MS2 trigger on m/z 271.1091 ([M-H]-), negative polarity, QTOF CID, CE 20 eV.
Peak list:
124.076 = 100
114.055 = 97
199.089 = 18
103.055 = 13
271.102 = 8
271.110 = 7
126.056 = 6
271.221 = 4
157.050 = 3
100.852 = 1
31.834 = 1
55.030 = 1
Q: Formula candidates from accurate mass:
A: C15H16N2O3 (+1.0 ppm), C8H22ClN4O2P (-1.9 ppm), C9H18F2N2O5 (-7.4 ppm), C8H21FN4OS2 (+8.4 ppm); 28 CHNOPSFCl formulas within 10 ppm
Q: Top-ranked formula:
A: C15H16N2O3
Q: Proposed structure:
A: O=C(O)C1CCCN1Cc1cc(-c2ccccc2)no1
